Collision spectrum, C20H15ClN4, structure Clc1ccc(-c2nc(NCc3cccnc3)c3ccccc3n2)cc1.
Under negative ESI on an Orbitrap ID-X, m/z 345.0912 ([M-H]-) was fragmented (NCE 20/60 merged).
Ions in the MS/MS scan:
102.0344   6 / 116.0376   3 / 135.9955   3 / 142.0406   7 / 239.0381   6 / 252.0334   34 / 345.0911   100
